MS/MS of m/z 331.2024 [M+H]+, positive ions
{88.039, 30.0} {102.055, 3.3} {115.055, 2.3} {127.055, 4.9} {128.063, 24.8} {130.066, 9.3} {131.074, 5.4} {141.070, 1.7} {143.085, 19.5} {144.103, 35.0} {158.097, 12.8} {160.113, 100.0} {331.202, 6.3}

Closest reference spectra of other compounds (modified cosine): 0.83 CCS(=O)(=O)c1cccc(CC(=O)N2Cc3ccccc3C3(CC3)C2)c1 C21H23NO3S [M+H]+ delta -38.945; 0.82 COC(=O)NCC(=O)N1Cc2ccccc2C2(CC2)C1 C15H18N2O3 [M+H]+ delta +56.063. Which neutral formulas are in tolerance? C19H26N2O3 (+2.4 ppm), C13H27N6O2P (+5.5 ppm), C16H27F5O (-9.3 ppm); 26 CHNOPSFCl formulas within 10 ppm. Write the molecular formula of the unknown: C19H26N2O3. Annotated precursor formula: C19H27N2O3+. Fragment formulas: 160.113 C11H14N+; 144.103 C7H14NO2+; 88.039 C3H6NO2+. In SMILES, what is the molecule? COC(=O)NC(CC(C)C)C(=O)N1Cc2ccccc2C2(CC2)C1. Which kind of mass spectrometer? Bruker timsTOF Pro 2. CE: 20/40/60 eV combined. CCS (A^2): 179.2.
